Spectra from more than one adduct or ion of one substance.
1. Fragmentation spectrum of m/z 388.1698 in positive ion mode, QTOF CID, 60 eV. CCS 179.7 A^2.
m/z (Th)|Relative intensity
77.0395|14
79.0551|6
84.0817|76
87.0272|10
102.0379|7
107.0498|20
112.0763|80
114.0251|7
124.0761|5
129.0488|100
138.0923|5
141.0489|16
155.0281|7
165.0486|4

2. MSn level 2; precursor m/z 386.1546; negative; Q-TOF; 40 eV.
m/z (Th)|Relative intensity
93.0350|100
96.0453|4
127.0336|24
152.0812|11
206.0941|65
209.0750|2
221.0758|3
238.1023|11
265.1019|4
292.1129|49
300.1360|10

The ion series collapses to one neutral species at 387.1625 from 388.1698 as [M+H]+; 387.1619 from 386.1546 as [M-H]-.
Molecular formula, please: C20H25N3O3S. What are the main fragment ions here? from the [M-H]- precursor, 292.1129 C14H18N3O2S-, 238.1023 C11H16N3OS-, 127.0336 C5H7N2S-, 96.0453 C5H6NO-, 93.0350 C6H5O-. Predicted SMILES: CCc1cnc(NC(=O)C2CCCN(C(=O)CCOc3ccccc3)C2)s1.
